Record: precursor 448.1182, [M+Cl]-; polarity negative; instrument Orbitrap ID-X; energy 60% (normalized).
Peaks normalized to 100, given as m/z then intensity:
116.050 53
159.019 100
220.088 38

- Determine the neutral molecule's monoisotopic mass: 413.1488
- Formula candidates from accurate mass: C23H19N5O3 (0.0 ppm), C12H21F6N5O4 (-2.4 ppm), C21H24N3O4P (-4.0 ppm), C16H30ClFN3O2PS (+4.6 ppm); 71 CHNOPSFCl formulas within 5 ppm
- Elemental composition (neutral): C23H19N5O3
- Which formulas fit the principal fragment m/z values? 220.088 C14H10N3-; 159.019 C8H3N2O2-
- Substructures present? amide; methoxy; carbamate; benzene ring; pyridine; pyrazole
- What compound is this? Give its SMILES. COC(=O)Nc1ccc(NC(=O)c2cn(-c3ccccc3)nc2-c2cccnc2)cc1
